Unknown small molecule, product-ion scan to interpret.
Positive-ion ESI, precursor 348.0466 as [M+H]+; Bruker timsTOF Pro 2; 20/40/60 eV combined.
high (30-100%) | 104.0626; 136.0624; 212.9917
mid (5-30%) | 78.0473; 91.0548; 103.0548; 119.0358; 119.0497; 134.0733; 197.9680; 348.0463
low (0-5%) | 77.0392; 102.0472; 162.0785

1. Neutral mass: 347.0382
2. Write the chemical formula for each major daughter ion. 212.9917 C9H10BrO+; 136.0624 C5H6N5+; 119.0358 C5H3N4+; 104.0626 C8H8+; 103.0548 C8H7+; 91.0548 C7H7+; 78.0473 C6H6+
3. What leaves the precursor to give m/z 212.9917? C5H5N5
4. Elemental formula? C14H14BrN5O
5. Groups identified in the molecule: methoxy, aniline nitrogen, benzene ring, imidazole, pyrimidine, aryl bromide
6. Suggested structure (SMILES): c1cc(Br)cc(OC)c1C(C)Nc1ncnc2nc[nH]c12
